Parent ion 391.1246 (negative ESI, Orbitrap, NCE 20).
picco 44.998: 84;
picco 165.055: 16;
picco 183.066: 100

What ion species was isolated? [M+HCOO]-. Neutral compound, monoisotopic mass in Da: 346.1264. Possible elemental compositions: C15H22O9 (0.0 ppm), C13H24F2O6S (+0.7 ppm), C13H22ClF3N2O3 (-2.0 ppm), C12H14N10O3 (+3.9 ppm); 38 CHNOPSFCl formulas within 5 ppm. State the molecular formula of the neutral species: C15H22O9. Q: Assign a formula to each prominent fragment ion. 183.066 C9H11O4-; 165.055 C9H9O3-; 44.998 CHO2-. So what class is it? Prenol lipids / Terpene glycosides. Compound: Aucubin. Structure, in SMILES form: OCC1=CC(O)C2C=COC(OC3OC(CO)C(O)C(O)C3O)C12. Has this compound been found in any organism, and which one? Veronica persica, Plantago lanceolata, Eucommia ulmoides and others.
